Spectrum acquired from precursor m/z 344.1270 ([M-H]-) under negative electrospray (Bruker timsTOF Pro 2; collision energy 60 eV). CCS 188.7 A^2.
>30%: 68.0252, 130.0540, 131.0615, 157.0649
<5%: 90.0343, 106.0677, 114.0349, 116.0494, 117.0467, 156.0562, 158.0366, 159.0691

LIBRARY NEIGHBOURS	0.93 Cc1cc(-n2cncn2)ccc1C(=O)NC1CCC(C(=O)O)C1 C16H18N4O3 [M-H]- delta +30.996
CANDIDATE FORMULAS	C18H15N7O (+1.4 ppm), C12H22F3N3O3S (+2.5 ppm), C14H21ClFN5O2 (-7.3 ppm); 64 CHNOPSFCl formulas within 10 ppm
FORMULA	C18H15N7O
FRAGMENTS	116.0494 C8H6N-, 68.0252 C2H2N3-
SMILES	Cc1cc(-n2cncn2)ccc1C(=O)Nc1ccc(-n2nccn2)cc1
